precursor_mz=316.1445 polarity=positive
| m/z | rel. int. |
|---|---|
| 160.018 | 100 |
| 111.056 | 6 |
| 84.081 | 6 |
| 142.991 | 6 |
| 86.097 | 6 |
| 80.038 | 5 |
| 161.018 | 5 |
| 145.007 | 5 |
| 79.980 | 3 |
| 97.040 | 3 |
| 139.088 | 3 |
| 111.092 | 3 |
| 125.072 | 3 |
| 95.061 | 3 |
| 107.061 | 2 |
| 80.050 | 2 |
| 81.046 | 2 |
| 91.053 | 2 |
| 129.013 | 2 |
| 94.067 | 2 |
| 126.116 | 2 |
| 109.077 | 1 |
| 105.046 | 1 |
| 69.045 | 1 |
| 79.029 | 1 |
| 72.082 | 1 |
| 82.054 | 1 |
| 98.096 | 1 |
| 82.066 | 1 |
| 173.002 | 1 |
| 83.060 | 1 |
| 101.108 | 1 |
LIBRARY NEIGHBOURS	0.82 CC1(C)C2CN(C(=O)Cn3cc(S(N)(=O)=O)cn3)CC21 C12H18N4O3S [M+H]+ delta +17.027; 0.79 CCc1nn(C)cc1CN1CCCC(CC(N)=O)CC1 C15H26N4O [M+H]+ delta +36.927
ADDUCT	[M+H]+
FORMULA	C12H21N5O3S
FRAGMENTS	142.991 C4H3N2O2S+; 111.056 C5H7N2O+; 86.097 C5H12N+; 84.081 C5H10N+; 80.038 C4H4N2+
SMILES	CCN1CCCN(C(=O)Cn2cc(S(N)(=O)=O)cn2)CC1
INSTRUMENT	Bruker timsTOF Pro 2
COLLISION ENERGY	60 eV
CCS	167.4
